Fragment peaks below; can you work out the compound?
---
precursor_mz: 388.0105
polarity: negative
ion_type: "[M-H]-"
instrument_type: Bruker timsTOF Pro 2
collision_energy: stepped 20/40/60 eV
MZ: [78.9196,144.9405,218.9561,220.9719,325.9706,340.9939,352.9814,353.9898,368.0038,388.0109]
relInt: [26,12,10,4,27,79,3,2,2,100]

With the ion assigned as [M-H]-, the free molecule has mass 388.0105 + 1.0073 = 389.0178.
Elemental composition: C17H13BrFN3O2, +0.7 ppm, RDBE 12.
Candidate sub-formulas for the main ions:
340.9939 C16H10BrN2O2-, loss of CH2FN
220.9719 C9H6BrN2-, loss of C8H6FNO2
218.9561 C9H4BrN2-, loss of C8H8FNO2
144.9405 C3H2BrN2-, loss of C14H10FNO2
78.9196 Br-, loss of C17H12FN3O2; bromide
What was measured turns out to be c1cc(OC)cc(NC(=O)c2cccc(-n3cc(Br)cn3)c2)c1F, i.e. C17H13BrFN3O2.
